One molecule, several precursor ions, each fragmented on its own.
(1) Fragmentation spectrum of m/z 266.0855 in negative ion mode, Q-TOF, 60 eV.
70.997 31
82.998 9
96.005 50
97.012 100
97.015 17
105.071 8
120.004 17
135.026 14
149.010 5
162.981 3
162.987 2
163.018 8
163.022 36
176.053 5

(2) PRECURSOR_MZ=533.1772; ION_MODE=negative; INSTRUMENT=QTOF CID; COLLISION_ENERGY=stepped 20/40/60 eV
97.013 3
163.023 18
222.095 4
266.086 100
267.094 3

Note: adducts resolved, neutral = 267.0928 from 266.0855 as [M-H]-; 267.0922 from 533.1772 as [2M-H]-.
FORMULA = C13H17NO3S
FRAGMENTS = from the [M-H]- precursor, 163.022 C9H7OS-, 135.026 C8H7S-, 120.004 C7H4S-, 97.012 C5H5S-, 96.005 C5H4S-
SMILES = c1(C)ccsc1C1CC1C(=O)N(CC)CC(=O)O
NAME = 2-{N-ethyl-1-[2-(3-methylthiophen-2-yl)cyclopropyl]formamido}acetic acid
